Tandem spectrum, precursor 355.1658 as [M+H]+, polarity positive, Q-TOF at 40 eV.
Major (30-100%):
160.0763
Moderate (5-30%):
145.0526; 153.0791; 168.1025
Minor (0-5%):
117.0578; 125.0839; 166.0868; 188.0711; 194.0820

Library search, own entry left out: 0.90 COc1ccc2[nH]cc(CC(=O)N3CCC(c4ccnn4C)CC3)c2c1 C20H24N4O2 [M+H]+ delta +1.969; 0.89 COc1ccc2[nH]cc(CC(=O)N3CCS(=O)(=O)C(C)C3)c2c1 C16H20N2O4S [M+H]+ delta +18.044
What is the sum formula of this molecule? C20H22N2O4
Which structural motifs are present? amide, methoxy, benzene ring, indole
Write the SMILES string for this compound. COc1cc(OC)cc(N(C)C(=O)Cc2c[nH]c3ccc(OC)cc23)c1
Name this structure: N-(3,5-dimethoxyphenyl)-2-(5-methoxy-1H-indol-3-yl)-N-methylacetamide
